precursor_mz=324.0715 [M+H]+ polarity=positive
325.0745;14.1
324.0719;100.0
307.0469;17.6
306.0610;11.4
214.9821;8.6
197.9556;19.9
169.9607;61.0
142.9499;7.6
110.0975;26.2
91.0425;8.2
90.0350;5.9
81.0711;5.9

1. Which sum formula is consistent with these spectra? C14H18BrN3O
2. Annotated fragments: 197.9556 C7H5BrNO+, 169.9607 C6H5BrN+, 110.0975 C7H12N+
3. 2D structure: Cc1ccc(Br)c(C(=O)N2CC3CCCC3(N)C2)n1
4. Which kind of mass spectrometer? Bruker timsTOF Pro 2
5. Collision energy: 20/40/60 eV combined
6. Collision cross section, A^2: 163.4
